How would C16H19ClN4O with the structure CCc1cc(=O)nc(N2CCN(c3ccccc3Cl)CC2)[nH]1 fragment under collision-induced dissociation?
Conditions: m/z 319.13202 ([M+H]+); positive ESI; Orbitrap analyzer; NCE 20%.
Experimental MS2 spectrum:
Mz=154.04160; h=22 / Mz=166.09732; h=720 / Mz=180.98402; h=40 / Mz=192.11295; h=48 / Mz=319.13135; h=1000
